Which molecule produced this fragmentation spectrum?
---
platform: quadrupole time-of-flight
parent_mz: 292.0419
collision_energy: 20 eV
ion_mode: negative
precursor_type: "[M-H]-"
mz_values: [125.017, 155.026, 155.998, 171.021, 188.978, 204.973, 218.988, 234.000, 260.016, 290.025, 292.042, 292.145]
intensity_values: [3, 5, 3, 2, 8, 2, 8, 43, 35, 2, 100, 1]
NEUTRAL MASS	293.0489
PRECURSOR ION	C11H15ClNO4S-
NEUTRAL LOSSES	CH4O (methanol) to 260.016
FORMULA	C11H16ClNO4S
SMILES	S(=O)(=O)(NCC(C)O)c1cc(Cl)c(C)cc1OC
